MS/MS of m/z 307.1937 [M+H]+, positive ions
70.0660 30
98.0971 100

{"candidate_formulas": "C15H30O4S (-0.2 ppm), C14H28FN2O2P (-2.7 ppm), C16H23FN4O (+2.7 ppm), C16H31FS2 (+4.3 ppm), C16H26N4S (-4.6 ppm); 15 CHNOPSFCl formulas within 10 ppm", "formula": "C16H23FN4O", "rdbe": "7", "smiles": "CN(C)C1(C(=O)N2CCN(c3cccc(F)n3)CC2)CCC1", "instrument": "Bruker timsTOF Pro 2", "collision_energy": "60 eV", "ccs": "162.5"}
